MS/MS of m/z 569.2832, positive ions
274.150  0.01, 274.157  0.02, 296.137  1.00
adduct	[2M+Na]+
formula	C15H19N3O2
instrument	Bruker timsTOF Pro 2
collision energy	20/40/60 eV combined
ccs	254.8
